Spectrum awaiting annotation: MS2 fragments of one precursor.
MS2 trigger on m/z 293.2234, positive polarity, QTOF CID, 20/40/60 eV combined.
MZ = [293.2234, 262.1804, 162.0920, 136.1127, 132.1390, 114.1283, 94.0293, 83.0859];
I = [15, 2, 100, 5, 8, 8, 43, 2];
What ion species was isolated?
[M+H]+
Monoisotopic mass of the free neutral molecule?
292.2151
Determine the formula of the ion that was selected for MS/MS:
C17H29N2O2+
Label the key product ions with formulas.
162.0920 C10H12NO+; 136.1127 C9H14N+; 132.1390 C7H18NO+; 114.1283 C7H16N+; 94.0293 C5H4NO+
State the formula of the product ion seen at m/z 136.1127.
C9H14N+
Neutral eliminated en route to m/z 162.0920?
C7H17NO
MolecularFormula:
C17H28N2O2
Equivalents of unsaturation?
5
Please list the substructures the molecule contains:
amide, alcohol
Q: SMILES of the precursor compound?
CC(C)CC(CO)N(C)C(=O)c1cccn1C1CCCC1
